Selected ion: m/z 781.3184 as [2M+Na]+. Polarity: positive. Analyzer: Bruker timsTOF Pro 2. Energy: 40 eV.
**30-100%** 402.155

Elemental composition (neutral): C20H21N5O3.
